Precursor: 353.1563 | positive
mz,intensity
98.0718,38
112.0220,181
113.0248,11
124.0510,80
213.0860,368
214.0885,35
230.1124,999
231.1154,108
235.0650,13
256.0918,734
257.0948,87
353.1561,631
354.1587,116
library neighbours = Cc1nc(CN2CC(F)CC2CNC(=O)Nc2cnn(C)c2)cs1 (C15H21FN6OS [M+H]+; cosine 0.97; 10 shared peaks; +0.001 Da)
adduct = [M+H]+
formula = C15H21FN6OS
smiles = Cc1nc(CN2CC(F)CC2CNC(=O)Nc2ccn(C)n2)cs1
instrument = Bruker timsTOF Pro 2
collision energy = 20 eV
ccs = 182.4
